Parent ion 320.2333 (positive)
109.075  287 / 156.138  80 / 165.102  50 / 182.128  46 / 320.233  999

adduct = [M+H]+
neutral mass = 319.2260
formula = C18H29N3O2
fragments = 182.128 C9H16N3O+, 165.102 C9H13N2O+, 156.138 C9H18NO+, 109.075 C6H9N2+
smiles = Cc1n[nH]c(C)c1CC(C)C(=O)NC1CCCC12CCOCC2
instrument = Orbitrap ID-X
collision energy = NCE 20%
